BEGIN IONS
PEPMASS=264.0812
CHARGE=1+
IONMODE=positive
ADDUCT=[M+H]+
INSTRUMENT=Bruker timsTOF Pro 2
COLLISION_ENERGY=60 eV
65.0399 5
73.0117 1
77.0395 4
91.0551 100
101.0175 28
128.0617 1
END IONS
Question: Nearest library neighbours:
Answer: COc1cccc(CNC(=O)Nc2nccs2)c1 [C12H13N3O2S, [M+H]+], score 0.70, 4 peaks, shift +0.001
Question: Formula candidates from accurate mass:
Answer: C7H16F3N3S2 (+0.6 ppm), C12H13N3O2S (+4.1 ppm), C11H15ClFNO3 (+5.6 ppm), C6H16Cl2FN5O (+8.9 ppm); 31 CHNOPSFCl formulas within 10 ppm
Question: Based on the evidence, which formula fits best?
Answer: C12H13N3O2S
Question: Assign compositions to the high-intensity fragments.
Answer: 101.0175 C3H5N2S+, 91.0551 C7H7+, 77.0395 C6H5+, 65.0399 C5H5+
Question: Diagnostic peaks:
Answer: 91.0551 = benzyl/tropylium, 77.0395 = phenyl
Question: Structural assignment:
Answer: COc1ccccc1CNC(=O)c1snnc1C
Question: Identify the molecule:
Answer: N-[(2-methoxyphenyl)methyl]-4-methyl-1,2,3-thiadiazole-5-carboxamide
